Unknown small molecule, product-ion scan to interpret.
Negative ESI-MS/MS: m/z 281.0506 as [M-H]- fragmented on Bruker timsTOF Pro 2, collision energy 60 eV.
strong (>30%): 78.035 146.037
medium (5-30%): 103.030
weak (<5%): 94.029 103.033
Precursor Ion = C14H9N4OS-
Formula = C14H10N4OS
Rdbe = 12
Groups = amide, benzene ring, pyridine
Smiles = O=C(Nc1nc(-c2ccccc2)ns1)c1ccncc1
